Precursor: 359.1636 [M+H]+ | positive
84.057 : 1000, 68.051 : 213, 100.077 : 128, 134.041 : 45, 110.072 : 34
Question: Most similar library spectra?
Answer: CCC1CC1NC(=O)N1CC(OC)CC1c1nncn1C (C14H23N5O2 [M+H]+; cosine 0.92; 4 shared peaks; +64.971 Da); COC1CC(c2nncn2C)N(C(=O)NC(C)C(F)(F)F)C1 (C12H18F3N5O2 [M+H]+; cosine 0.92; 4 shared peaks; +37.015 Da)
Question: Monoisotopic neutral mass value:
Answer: 358.1554
Question: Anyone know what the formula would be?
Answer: C17H19FN6O2
Question: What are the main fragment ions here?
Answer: 134.041 C8H5FN+, 100.077 C5H10NO+, 84.057 C3H6N3+, 68.051 C4H6N+
Question: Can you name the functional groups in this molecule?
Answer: methoxy; nitrile; urea; benzene ring; pyrrolidine; aryl fluoride
Question: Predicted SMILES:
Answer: COC1CC(c2nncn2C)N(C(=O)NCc2ccc(C#N)c(F)c2)C1
Question: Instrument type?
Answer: Bruker timsTOF Pro 2
Question: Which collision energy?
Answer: 60 eV
Question: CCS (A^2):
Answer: 180.8
